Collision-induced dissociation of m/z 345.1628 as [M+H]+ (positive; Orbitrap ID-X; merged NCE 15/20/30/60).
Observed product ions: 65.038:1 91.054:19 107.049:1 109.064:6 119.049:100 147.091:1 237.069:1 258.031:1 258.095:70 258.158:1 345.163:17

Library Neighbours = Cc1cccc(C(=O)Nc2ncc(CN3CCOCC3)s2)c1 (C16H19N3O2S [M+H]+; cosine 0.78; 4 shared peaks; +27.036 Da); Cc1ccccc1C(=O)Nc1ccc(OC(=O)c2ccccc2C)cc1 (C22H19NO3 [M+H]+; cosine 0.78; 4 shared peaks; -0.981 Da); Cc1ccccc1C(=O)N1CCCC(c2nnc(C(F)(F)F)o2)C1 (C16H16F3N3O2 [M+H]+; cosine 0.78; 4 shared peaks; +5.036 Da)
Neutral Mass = 344.1558
Formula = C19H24N2O2S
Rdbe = 9
Smiles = Cc1ccccc1C(=O)NC(C)C(c1cccs1)N1CCOCC1
